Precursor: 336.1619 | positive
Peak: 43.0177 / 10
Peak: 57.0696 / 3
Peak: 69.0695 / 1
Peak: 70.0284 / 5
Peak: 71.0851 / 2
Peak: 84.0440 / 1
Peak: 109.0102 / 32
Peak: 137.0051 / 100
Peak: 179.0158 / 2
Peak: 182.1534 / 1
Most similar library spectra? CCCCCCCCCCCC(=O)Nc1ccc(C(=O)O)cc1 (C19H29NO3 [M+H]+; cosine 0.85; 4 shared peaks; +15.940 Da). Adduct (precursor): [M+H]+. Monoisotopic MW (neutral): 335.1555. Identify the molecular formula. C18H25NO3S. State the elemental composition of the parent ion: C18H26NO3S+. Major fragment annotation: 137.0051 C7H5OS+, 109.0102 C6H5S+, 43.0177 C2H3O+. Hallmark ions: 57.0696 = butyl cation. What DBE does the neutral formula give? 7. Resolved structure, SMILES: CCCCC(CC)CN1C(=O)C(O)=C(C(C)=O)C1c1cccs1. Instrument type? Orbitrap ID-X. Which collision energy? NCE 60%.
